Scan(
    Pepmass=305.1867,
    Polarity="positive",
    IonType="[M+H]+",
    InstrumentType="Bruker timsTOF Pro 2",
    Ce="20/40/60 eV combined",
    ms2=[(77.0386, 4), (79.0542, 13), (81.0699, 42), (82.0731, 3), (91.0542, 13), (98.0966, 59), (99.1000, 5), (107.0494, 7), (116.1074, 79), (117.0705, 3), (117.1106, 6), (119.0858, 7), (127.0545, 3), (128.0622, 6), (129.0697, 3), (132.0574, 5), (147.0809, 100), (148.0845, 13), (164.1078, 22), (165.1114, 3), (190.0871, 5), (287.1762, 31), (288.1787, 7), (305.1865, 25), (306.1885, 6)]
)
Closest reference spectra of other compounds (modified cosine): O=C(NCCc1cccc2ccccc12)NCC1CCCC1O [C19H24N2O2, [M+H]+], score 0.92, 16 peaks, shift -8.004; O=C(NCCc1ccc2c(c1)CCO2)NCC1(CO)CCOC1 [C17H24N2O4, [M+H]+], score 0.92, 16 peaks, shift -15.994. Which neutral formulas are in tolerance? C17H24N2O3 (+2.4 ppm), C15H26F2N2S (+3.1 ppm), C17H24F4 (-6.5 ppm); 15 CHNOPSFCl formulas within 10 ppm. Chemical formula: C17H24N2O3. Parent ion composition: C17H25N2O3+. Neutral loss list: H2O (water) to 287.1762. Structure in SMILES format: O=C(NCCc1ccc2c(c1)CCO2)NCC1CCCC1O. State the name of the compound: 1-[2-(2,3-dihydro-1-benzofuran-5-yl)ethyl]-3-[(2-hydroxycyclopentyl)methyl]urea.
